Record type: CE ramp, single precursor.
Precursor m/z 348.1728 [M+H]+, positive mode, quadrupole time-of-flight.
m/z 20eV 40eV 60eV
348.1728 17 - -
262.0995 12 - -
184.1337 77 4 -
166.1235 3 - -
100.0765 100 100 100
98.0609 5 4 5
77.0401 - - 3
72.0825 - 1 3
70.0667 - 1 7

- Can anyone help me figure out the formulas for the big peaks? 262.0995 C13H13FN3O2+, 184.1337 C10H18NO2+, 100.0765 C5H10NO+
- Proposed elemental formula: C18H22FN3O3
- Enter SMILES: OC1CCCC1C1COCCN1Cc1nc(-c2ccccc2F)no1
- Proper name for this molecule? 2-(4-{[3-(2-fluorophenyl)-1,2,4-oxadiazol-5-yl]methyl}morpholin-3-yl)cyclopentan-1-ol
